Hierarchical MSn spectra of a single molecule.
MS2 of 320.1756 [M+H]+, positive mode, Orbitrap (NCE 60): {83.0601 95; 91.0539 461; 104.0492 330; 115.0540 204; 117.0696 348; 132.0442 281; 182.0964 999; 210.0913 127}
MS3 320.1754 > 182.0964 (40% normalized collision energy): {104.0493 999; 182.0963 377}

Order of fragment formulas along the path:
C20H22N3O+ -(C7H10N2O)-> C13H12N+
Q: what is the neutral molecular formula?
C20H21N3O
Putative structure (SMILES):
Cc1nccn1CCC(C(N)=O)(c1ccccc1)c1ccccc1
What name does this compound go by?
Imidafenacin
